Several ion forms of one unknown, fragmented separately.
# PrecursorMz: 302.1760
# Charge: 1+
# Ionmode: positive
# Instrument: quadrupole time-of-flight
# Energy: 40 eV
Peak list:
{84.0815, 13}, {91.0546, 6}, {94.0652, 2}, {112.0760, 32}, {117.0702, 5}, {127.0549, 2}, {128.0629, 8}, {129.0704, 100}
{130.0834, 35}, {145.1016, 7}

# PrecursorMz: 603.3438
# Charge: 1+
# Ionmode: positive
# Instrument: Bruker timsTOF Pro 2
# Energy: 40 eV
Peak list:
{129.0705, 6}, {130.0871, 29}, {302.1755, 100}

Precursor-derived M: 301.1687 from 302.1760 as [M+H]+; 301.1683 from 603.3438 as [2M+H]+.
Formula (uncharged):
C18H23NO3
Interpreted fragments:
from the [M+H]+ precursor, 145.1016 C11H13+; 129.0704 C10H9+; 128.0629 C10H8+; 112.0760 C6H10NO+; 84.0815 C5H10N+
Structure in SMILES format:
O=C(O)C1CCN(C(=O)CC2CCc3ccccc3C2)CC1
